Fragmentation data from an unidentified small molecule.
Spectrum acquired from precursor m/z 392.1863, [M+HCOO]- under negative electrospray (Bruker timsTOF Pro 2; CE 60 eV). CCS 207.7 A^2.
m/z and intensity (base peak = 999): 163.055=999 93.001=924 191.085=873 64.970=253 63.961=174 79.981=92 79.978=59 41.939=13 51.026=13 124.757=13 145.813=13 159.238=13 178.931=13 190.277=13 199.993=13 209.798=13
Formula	C15H29N3O4S
Smiles	CCS(=O)(=O)N1CCC(NC(=O)NC2CCOC(C)(C)C2)CC1
